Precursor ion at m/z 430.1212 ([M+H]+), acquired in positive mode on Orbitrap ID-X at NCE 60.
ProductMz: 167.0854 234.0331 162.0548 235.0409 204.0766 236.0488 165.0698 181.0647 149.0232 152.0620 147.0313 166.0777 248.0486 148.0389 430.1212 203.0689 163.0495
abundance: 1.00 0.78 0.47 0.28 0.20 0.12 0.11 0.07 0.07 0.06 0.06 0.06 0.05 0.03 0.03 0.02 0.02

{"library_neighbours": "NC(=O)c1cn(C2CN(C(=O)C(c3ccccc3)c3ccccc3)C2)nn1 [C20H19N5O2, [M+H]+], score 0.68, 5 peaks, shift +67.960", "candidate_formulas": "C19H26Cl2N3O2P (-0.1 ppm), C24H19N3O3S (-1.8 ppm), C24H16F5NO (-3.0 ppm), C24H16FN3O4 (+3.4 ppm), C21H20FN3O4S (-4.5 ppm); 119 CHNOPSFCl formulas within 5 ppm", "formula": "C24H19N3O3S", "rdbe": "17", "smiles": "Cn1c(SCC(=O)c2ccc(-c3ccccc3)cc2)nnc1-c1ccc2c(c1)OCO2"}
